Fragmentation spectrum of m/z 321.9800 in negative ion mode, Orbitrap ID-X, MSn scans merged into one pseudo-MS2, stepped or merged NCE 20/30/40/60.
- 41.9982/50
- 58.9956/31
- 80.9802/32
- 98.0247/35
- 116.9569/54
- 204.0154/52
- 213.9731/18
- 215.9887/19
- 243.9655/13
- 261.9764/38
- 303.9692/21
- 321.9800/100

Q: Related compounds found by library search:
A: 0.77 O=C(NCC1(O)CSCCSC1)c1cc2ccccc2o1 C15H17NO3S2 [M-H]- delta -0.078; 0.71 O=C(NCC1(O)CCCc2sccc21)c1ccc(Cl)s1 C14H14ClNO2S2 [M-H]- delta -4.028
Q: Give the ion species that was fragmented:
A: [M-H]-
Q: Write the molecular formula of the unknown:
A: C11H14ClNO2S3
Q: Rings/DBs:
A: 5
Q: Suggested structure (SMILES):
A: C1CSCC(O)(CNC(=O)c2ccc(Cl)s2)CS1
